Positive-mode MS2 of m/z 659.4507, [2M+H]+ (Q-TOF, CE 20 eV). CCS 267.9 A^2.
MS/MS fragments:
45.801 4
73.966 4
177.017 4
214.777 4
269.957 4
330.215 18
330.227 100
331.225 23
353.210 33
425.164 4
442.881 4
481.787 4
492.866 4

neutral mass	329.2216
formula	C18H27N5O
fragments	330.227 C18H28N5O+
